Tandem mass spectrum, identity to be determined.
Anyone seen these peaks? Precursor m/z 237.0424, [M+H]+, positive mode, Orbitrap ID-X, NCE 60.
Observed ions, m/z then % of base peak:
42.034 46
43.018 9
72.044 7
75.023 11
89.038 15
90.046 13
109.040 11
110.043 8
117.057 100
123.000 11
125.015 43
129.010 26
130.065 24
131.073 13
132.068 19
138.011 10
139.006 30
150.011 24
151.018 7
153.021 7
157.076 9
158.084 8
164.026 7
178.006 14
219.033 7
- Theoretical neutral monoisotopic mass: 236.0353
- Formula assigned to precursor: C11H10ClN2O2+
- Exercise: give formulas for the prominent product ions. 158.084 C10H10N2+; 157.076 C10H9N2+; 125.015 C7H6Cl+; 109.040 C5H5N2O+; 75.023 C6H3+
- Formula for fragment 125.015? C7H6Cl+
- Neutral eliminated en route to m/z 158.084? CClO2
- Notable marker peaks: 125.015 = chlorobenzyl
- So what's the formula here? C11H9ClN2O2
- Count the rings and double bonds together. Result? 8
- Which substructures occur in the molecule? carboxylic acid; benzene ring; pyrazole; aryl chloride
- State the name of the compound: 1-(4-chlorophenyl)-3-methyl-1H-pyrazole-4-carboxylic acid
- Structure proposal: Cc1nn(-c2ccc(Cl)cc2)cc1C(=O)O
